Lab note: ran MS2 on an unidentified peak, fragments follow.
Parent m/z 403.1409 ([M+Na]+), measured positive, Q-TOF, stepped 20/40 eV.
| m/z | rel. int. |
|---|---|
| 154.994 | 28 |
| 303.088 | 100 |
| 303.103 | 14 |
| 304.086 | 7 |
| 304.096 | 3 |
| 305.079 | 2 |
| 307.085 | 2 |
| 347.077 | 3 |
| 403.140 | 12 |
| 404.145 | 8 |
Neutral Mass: 380.1503
Precursor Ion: C19H25ClN2NaO4+
Fragments: 347.077 C15H17ClN2NaO4+; 303.088 C14H17ClN2NaO2+
Neutral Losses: C4H8 (butene) to 347.077; C5H8O2 (a Boc group, as isobutene + CO2) to 303.088
Formula: C19H25ClN2O4
Rdbe: 8
Groups: amide; phenol; carbamate; benzene ring; piperidine; aryl chloride
Smiles: CC(C)(C)OC(=O)N1CCC2(CC1)CCN2C(=O)c1ccc(O)c(Cl)c1
